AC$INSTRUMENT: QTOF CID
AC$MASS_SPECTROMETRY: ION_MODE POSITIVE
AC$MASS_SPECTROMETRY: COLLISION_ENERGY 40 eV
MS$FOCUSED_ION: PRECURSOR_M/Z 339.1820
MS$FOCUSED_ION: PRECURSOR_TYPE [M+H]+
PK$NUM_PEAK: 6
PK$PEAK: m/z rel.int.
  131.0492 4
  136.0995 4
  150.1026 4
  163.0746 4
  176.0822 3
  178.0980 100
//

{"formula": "C19H22N4O2", "groups": "urea; benzene ring; pyridine; furan", "smiles": "CN(Cc1cc2ccccc2o1)C(=O)NCc1ccnc(N(C)C)c1"}
